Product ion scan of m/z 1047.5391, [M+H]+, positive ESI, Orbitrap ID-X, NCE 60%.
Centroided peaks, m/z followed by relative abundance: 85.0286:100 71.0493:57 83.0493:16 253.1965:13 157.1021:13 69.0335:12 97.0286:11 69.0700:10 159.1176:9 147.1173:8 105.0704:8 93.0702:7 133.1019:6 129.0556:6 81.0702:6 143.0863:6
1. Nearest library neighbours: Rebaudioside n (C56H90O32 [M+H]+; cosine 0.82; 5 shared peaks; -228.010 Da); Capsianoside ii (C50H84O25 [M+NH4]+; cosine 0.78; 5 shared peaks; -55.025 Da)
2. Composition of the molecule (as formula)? C51H82O22
3. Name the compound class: Lipids and lipid-like molecules > Steroids and steroid derivatives
4. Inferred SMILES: CC1CCC2(OC1)OC1CC3C4CC=C5CC(OC6OC(CO)C(OC7OC(CO)C(O)C(OC8OC(CO)C(O)C(O)C8O)C7O)C(O)C6OC6OC(C)C(O)C(O)C6O)CCC5(C)C4CCC3(C)C1C2C
5. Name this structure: Zingiberen newsaponin
6. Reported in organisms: Balanites aegyptiaca, Dioscorea zingiberensis, Dioscorea villosa, Balanites roxburghii
